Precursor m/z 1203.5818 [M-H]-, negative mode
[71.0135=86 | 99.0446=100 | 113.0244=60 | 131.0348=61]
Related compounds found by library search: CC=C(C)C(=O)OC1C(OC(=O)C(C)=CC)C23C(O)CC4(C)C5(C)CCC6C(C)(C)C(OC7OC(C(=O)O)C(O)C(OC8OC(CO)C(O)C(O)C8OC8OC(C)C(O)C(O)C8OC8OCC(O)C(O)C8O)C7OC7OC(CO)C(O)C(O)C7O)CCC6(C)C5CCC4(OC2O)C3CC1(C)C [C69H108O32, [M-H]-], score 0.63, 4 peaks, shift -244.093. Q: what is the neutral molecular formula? C58H92O26. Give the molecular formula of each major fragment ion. 131.0348 C5H7O4-, 113.0244 C5H5O3-, 99.0446 C5H7O2-, 71.0135 C3H3O2-. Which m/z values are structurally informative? 113.0244 = hexuronic-acid or hexose ring fragment. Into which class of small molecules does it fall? Prenol lipids / Terpene glycosides. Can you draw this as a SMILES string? CC=C(C)C(=O)OC1CC(C)(C)CC2C3=CCC4C5(C)CCC(OC6OC(C(=O)O)C(O)C(O)C6OC6OC(CO)C(O)C(OC7OCC(O)C(O)C7OC7OC(CO)C(O)C(O)C7O)C6O)C(C)(C)C5CCC4(C)C3(C)C(O)C(O)C12CO. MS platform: Orbitrap ID-X. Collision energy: NCE 20/45/60 merged.
